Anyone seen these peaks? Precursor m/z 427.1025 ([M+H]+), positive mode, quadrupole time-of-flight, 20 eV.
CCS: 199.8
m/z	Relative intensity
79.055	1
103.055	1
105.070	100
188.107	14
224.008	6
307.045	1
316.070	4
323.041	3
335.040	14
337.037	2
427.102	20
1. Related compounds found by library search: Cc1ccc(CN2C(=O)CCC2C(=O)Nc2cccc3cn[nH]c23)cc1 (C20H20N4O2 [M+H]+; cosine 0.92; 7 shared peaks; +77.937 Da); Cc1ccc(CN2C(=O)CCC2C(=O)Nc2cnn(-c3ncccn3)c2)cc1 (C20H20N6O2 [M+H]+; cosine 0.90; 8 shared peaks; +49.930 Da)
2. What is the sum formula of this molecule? C22H23BrN2O2
3. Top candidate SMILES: c12cc(NC(=O)C3CCC(=O)N3Cc3ccc(C)cc3)c(Br)cc1CCC2
